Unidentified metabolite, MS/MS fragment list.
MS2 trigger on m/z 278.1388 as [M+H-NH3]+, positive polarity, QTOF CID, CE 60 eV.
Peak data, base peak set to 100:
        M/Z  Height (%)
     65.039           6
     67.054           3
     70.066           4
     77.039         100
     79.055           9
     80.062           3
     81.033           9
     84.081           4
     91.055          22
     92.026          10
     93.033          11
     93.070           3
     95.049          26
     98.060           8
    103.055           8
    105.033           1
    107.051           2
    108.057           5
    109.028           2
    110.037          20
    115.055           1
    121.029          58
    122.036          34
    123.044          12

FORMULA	C15H22N2O4
NAME	3-[2-(2-ethoxyphenoxy)acetamido]-2,2-dimethylpropanamide
SMILES	CCOc1ccccc1OCC(=O)NCC(C)(C)C(N)=O
